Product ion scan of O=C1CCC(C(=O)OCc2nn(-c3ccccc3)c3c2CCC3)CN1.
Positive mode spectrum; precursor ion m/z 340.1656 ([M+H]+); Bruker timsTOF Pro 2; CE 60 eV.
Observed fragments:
# peak_mz,abundance
67.055,26
77.039,95
104.050,31
117.058,74
128.050,29
130.066,47
142.065,26
155.066,33
156.081,100
168.079,26
170.097,29
182.084,22
195.092,20
197.108,86
CCS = 179.5
